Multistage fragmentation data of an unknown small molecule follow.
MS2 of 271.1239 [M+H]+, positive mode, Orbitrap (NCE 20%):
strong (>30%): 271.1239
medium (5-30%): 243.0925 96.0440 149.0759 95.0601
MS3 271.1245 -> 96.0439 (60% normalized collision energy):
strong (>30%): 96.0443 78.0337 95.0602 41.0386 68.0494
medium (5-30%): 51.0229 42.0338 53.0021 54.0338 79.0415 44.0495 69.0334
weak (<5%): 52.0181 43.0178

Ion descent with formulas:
C16H16FN2O+ -(C11H10FN)-> C5H6NO+
1. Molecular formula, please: C16H15FN2O
2. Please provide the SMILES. O=C(Nc1ccncc1)C1(c2ccc(F)cc2)CCC1
